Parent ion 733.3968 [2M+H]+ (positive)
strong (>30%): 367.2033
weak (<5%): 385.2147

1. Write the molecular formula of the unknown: C22H26N2O3
2. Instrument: Bruker timsTOF Pro 2
3. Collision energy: 20 eV
4. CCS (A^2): 273.2
